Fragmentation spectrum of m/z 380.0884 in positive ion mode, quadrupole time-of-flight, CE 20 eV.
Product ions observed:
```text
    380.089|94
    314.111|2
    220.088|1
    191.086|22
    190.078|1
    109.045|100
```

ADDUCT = [M+H]+
NEUTRAL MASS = 379.0802
PRECURSOR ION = C17H16F2N3O3S+
FRAGMENTS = 109.045 C7H6F+
DIAGNOSTIC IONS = 109.045 = fluorobenzyl
FORMULA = C17H15F2N3O3S
RDBE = 11
GROUPS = methoxy; sulfonamide; benzene ring; pyrazole; aryl fluoride
SMILES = COc1cc(S(=O)(=O)Nc2ccnn2Cc2ccccc2F)ccc1F
